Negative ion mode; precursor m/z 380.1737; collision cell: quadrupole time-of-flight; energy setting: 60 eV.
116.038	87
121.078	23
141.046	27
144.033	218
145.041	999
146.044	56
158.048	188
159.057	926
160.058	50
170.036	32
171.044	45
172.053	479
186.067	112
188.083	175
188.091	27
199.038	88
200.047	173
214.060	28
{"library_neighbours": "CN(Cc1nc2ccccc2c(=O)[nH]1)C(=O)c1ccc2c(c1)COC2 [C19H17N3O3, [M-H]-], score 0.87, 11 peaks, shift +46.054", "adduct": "[M-H]-", "formula": "C20H23N5O3", "fragments": "200.047 C10H6N3O2-, 188.083 C10H10N3O-, 186.067 C10H8N3O-, 172.053 C9H6N3O-, 170.036 C9H4N3O-, 159.057 C9H7N2O-, 145.041 C8H5N2O-, 116.038 C7H4N2-", "groups": "amide; benzene ring; pyrazole; pyrimidine", "smiles": "CC1Cc2c(nn(C)c2C(=O)N(C)Cc2nc3ccccc3c(=O)[nH]2)C(C)O1"}
